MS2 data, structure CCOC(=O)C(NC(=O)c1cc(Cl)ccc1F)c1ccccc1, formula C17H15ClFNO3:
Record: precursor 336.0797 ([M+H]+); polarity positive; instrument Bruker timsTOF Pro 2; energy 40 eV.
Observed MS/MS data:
[Mz = 79.054; RelativeIntensity = 9 / Mz = 91.054; RelativeIntensity = 6 / Mz = 107.050; RelativeIntensity = 15 / Mz = 128.991; RelativeIntensity = 5 / Mz = 135.045; RelativeIntensity = 8 / Mz = 156.986; RelativeIntensity = 100]
